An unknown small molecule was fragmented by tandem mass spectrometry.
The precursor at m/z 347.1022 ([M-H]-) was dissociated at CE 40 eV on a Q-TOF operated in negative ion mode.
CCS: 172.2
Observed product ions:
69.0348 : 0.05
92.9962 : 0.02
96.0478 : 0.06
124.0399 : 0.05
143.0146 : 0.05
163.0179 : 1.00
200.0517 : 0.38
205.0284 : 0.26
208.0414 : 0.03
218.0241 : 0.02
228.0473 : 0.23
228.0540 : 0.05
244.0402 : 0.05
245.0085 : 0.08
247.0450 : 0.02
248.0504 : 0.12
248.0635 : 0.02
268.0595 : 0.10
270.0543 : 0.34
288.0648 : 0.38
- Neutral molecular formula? C15H16F4N2O3
- SMILES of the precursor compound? NC(=O)CC1(O)CCCN(C(=O)c2cc(F)cc(C(F)(F)F)c2)C1
